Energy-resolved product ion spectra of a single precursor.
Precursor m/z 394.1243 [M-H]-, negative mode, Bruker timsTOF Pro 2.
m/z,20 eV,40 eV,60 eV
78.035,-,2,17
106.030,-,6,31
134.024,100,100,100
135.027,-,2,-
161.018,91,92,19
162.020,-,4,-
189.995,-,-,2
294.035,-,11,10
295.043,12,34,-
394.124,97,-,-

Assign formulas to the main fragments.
294.035 C15H8N3O2S-; 161.018 C8H5N2S-; 134.024 C7H4NO2-; 106.030 C6H4NO-; 78.035 C5H4N-
Which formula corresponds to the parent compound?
C21H21N3O3S
Which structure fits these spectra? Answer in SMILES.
O=C(Nc1ccc(OC2CCCCC2O)cc1)c1cnc(-c2ccncc2)s1
